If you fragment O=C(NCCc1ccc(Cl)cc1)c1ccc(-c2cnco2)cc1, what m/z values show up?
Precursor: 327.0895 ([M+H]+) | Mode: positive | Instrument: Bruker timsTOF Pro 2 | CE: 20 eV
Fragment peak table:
139.0307 21 C8H8Cl+
172.0402 100 C10H6NO2+
189.0652 3 C10H9N2O2+
279.0351 16
327.0900 72 C18H16ClN2O2+
CCS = 179.0
